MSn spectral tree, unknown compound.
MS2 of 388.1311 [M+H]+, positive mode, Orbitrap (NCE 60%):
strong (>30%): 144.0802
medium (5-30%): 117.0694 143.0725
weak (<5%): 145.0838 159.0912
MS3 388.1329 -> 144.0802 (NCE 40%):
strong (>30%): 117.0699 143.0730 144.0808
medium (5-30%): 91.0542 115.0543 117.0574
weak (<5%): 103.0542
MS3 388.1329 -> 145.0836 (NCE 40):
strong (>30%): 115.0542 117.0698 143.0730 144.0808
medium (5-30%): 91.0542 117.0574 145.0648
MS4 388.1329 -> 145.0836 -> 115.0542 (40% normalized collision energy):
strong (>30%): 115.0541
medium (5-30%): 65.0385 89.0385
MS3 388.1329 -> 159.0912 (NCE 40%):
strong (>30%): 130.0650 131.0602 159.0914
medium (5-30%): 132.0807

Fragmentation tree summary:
C19H22N3O4S+ -(C9H12N2O4S)-> C10H10N+
C19H22N3O4S+ -(C9H11NO4S)-> C10H11N2+
Proposed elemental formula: C19H21N3O4S. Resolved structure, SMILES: COc1ccc(S(=O)(=O)NCCc2c[nH]c3ccccc23)cc1NC(C)=O.
